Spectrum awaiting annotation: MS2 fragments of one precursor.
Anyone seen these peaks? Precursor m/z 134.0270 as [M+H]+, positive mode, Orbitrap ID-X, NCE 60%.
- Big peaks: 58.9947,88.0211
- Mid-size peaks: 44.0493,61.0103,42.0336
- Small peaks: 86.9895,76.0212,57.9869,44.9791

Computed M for [M+H]+: 134.0270 - 1.0073 = 133.0197
If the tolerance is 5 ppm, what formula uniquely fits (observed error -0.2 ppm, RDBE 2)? C4H7NO2S
Interpreting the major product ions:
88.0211 C3H6NS+, loss of formic acid (or H2O + CO) (CH2O2)
86.9895 C3H3OS+, loss of CH5NO
61.0103 C2H5S+, loss of C2H3NO2
58.9947 C2H3S+, loss of glycine (C2H5NO2)
44.0493 C2H6N+, loss of C2H2O2S
42.0336 C2H4N+, loss of C2H4O2S
Compound: Timonacic. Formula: C4H7NO2S. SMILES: S1CNC(C(=O)O)C1.
Positional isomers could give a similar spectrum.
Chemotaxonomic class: Organic acids and derivatives > Carboxylic acids and derivatives
